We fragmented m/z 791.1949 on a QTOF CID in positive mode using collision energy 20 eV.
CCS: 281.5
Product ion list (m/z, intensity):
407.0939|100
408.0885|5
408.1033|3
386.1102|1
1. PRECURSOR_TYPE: [2M+Na]+
2. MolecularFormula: C19H14F2N4O3
